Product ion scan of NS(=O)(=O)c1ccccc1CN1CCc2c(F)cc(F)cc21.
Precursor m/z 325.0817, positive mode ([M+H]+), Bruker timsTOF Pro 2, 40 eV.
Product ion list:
91.055 (10) 97.011 (3) 109.011 (21) 125.006 (10) 127.036 (9)
134.006 (49) 137.006 (3) 152.018 (7) 153.001 (5) 154.047 (81)
155.055 (100) 170.027 (4) 170.042 (3) 197.077 (5) 204.081 (3)
216.063 (12) 224.088 (14) 229.070 (16) 242.079 (20) 244.094 (14)
